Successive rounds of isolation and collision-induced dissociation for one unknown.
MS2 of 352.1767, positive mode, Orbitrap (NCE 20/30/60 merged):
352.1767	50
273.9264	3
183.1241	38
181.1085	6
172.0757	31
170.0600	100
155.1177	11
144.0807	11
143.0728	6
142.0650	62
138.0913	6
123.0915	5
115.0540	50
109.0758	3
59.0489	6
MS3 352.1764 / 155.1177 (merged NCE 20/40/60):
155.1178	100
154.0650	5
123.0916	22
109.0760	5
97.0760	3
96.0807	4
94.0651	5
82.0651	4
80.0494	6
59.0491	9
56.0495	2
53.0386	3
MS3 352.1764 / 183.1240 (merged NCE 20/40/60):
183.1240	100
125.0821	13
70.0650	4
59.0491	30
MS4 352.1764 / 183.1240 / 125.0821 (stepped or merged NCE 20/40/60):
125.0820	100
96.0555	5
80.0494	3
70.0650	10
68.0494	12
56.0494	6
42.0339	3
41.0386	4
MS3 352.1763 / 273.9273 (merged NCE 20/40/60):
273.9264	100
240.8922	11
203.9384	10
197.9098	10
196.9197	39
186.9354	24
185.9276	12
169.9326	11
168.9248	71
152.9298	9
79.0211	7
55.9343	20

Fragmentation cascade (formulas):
C19H22N5O2+, minus C11H7NO gives C8H15N4O+, minus C3H6O gives C5H9N4+
Question: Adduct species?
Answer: [M+H]+
Question: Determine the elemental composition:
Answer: C19H21N5O2
Question: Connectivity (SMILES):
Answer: COCCn1nnc2c1CCN(C(=O)c1cnc3ccccc3c1C)C2
